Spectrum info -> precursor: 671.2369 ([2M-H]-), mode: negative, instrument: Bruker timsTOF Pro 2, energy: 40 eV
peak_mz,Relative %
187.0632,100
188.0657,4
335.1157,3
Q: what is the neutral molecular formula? C18H16N4O3. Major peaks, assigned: 335.1157 C18H15N4O3-; 187.0632 C9H7N4O-. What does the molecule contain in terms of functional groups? carboxylic acid, amide, benzene ring. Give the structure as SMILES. c1cnnn1-c1ccc(C(=O)NCC(C(=O)O)c2ccccc2)cc1.
